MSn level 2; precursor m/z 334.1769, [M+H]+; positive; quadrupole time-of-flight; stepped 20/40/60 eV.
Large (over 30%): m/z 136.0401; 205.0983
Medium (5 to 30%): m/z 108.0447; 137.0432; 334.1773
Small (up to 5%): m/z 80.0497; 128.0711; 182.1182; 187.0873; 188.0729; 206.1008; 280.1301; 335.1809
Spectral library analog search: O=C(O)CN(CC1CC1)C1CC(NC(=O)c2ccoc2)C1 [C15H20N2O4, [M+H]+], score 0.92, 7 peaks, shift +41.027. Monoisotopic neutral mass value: 333.1689. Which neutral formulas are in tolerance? C9H25ClFN7O3 (+1.4 ppm), C17H23N3O4 (+2.3 ppm), C16H28ClNO4 (-3.2 ppm), C15H20FN7O (-5.1 ppm); 32 CHNOPSFCl formulas within 10 ppm. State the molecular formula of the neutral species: C17H23N3O4. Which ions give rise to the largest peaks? 205.0983 C11H13N2O2+; 188.0729 C11H10NO2+; 187.0873 C11H11N2O+; 136.0401 C7H6NO2+; 128.0711 C6H10NO2+; 108.0447 C6H6NO+; 80.0497 C5H6N+. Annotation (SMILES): C1CC1CN(CC(=O)O)C1CC(NC(=O)c2ccc(C)[nH]c2=O)C1.
